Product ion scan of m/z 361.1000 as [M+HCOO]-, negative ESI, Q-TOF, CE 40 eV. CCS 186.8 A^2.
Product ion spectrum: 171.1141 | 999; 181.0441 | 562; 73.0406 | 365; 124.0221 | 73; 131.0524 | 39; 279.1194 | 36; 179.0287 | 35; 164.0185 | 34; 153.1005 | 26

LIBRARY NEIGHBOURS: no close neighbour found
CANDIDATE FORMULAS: C14H21ClN2O2S (+1.8 ppm), C13H21N2O3PS (+2.4 ppm), C13H23Cl2FO3 (+3.1 ppm); 62 CHNOPSFCl formulas within 10 ppm
FORMULA: C14H21ClN2O2S
FRAGMENTS: 279.1194 C14H19N2O2S-; 181.0441 C8H9N2OS-; 171.1141 C8H15N2O2-; 124.0221 C6H6NS-; 73.0406 C2H5N2O-
SMILES: CC(C)(C)CC(=O)NCC(=O)NCCc1ccc(Cl)s1
NAME: N-({[2-(5-chlorothiophen-2-yl)ethyl]carbamoyl}methyl)-3,3-dimethylbutanamide
